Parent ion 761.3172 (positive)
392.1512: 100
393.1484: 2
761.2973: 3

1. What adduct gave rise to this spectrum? [2M+Na]+
2. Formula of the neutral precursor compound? C19H23N5OS
3. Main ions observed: 392.1512 C19H23N5NaOS+
4. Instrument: Bruker timsTOF Pro 2
5. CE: 20 eV
6. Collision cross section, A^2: 272.8
